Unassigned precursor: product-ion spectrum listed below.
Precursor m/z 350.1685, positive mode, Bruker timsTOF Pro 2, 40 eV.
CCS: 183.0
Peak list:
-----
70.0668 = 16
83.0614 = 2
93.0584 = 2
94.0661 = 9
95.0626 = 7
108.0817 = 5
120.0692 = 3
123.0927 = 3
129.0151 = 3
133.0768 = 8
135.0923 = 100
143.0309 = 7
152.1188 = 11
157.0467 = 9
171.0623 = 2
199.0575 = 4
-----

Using [M+H]+, the arithmetic 350.1685 - 1.0073 gives 349.1612 Da for M.
52 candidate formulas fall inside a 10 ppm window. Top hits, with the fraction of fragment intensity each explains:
C15H22F3N3O3 -0.3 ppm, 100%
C10H20FN9O4 -2.9 ppm, 100%
C18H21F2N3O2 +3.0 ppm, 100%
C11H24N7O4P -4.3 ppm, 100%
Coverage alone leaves C18H21F2N3O2 and C15H22F3N3O3 tied. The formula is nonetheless C18H21F2N3O2 (+3.0 ppm, RDBE 9).
Identify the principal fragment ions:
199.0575 C10H9F2O2+, loss of C8H13N3
157.0467 C8H7F2O+, loss of C10H15N3O
152.1188 C8H14N3+, loss of C10H8F2O2
143.0309 C7H5F2O+, loss of C11H17N3O
70.0668 C4H8N+, loss of C14H14F2N2O2; pyrrolinium (proline/pyrrolidine immonium)
Interpreted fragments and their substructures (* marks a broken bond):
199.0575 *C(=O)CCCOc1ccc(F)cc1F
157.0467 *CCOc1ccc(F)cc1F
152.1188 *N1CCCC1c1cnn(C)c1
143.0309 *COc1ccc(F)cc1F
The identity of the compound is Cn1cc(C2CCCN2C(=O)CCCOc2ccc(F)cc2F)cn1, formula C18H21F2N3O2.
